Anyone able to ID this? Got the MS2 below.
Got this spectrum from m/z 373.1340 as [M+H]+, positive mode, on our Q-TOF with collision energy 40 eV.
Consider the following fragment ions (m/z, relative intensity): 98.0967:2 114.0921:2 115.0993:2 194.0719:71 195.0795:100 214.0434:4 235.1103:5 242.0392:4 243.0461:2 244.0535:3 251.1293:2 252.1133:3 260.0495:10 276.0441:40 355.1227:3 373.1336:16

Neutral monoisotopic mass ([M+H]+): 373.1340 - 1.0073 = 372.1267 Da
113 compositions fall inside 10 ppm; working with C18H20N4O3S (+3.0 ppm; RDBE 11).
Top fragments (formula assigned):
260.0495 C12H10N3O2S+, loss of C6H11NO
242.0392 C12H8N3OS+, loss of C6H13NO2
214.0434 C11H8N3S+, loss of C7H13NO3
194.0719 C12H8N3+, loss of C6H13NO3S
Fragment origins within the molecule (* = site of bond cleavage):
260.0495 *S(=O)(=O)c1cccc(-c2cn3cccnc3n2)c1
194.0719 *c1cccc(-c2cn3cccnc3n2)c1
Candidate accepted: CC1CN(S(=O)(=O)c2cccc(-c3cn4cccnc4n3)c2)CC(C)O1, C18H20N4O3S.
Exact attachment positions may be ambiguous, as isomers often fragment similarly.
